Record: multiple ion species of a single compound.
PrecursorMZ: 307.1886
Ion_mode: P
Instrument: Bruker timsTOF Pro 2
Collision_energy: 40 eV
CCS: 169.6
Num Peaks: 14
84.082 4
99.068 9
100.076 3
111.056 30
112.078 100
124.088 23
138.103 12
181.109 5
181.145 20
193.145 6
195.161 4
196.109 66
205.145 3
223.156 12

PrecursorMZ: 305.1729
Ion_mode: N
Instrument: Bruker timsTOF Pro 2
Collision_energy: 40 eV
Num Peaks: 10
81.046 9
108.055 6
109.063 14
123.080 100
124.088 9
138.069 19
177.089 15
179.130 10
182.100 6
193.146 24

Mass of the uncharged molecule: 306.1813 from 307.1886 as [M+H]+; 306.1802 from 305.1729 as [M-H]-.
{"formula": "C14H22N6O2", "fragments": "from the [M-H]- precursor, 193.146 C10H17N4-, 179.130 C9H15N4-, 177.089 C7H9N6-, 138.069 C6H8N3O-, 81.046 C4H5N2-", "smiles": "Cc1nnc(C2CN(Cc3n[nH]c(C(C)C)n3)CC(C)O2)o1"}
